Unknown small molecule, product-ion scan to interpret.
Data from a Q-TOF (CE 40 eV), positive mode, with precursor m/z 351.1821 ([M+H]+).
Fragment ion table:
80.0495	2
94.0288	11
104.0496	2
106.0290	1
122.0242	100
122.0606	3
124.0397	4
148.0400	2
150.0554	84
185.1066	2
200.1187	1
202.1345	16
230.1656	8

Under [M+H]+, neutral M equals 351.1821 - 1.0073 = 350.1748 Da.
formula_candidates=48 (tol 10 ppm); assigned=C20H22N4O2; error=+1.6 ppm; rdbe=12
Annotated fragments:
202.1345 C12H16N3+, loss of C8H7NO2
150.0554 C8H8NO2+, loss of C12H15N3
124.0397 C6H6NO2+, loss of C14H17N3
122.0242 C6H4NO2+, loss of C14H19N3
94.0288 C5H4NO+, loss of C15H19N3O
Which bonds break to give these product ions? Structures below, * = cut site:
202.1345 *N1CCC(c2nc3ccccc3[nH]2)CC1
150.0554 *C(=O)c1cccnc1OCC
124.0397 *Oc1ncccc1C(*)=O
122.0242 *Oc1ncccc1C(*)=O
Annotation: CCOc1ncccc1C(=O)N1CCC(c2nc3ccccc3[nH]2)CC1, C20H22N4O2
